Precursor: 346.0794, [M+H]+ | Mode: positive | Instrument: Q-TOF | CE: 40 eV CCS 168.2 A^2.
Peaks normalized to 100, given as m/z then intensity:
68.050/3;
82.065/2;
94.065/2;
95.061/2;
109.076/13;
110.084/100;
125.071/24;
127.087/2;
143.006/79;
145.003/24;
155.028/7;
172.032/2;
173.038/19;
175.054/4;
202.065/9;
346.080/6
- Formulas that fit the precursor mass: C14H17ClFN3O2S (+2.1 ppm), C9H17F2N5O3S2 (-5.7 ppm), C14H12ClN7O2 (-5.7 ppm); 93 CHNOPSFCl formulas within 10 ppm
- Determine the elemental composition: C14H17ClFN3O2S
- Ion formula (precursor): C14H18ClFN3O2S+
- Functional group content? sulfonamide, benzene ring, pyrazole, aryl fluoride, aryl chloride
- Annotated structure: S(=O)(=O)(c1c(C)nn(C)c1C)N(C)Cc1ccc(F)cc1Cl
- Name: N-[(2-chloro-4-fluorophenyl)methyl]-N,1,3,5-tetramethyl-1H-pyrazole-4-sulfonamide
